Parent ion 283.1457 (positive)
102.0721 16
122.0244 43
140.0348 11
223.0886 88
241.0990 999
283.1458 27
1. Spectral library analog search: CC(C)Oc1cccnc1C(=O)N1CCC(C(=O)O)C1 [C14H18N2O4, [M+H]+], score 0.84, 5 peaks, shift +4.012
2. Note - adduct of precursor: [M+H]+
3. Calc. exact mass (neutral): 282.1380
4. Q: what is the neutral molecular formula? C14H19FN2O3
5. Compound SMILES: CC(C)Oc1cc(C(=O)N2CC(F)CC2CO)ccn1
6. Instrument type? Bruker timsTOF Pro 2
7. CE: 20 eV
8. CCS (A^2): 166.7
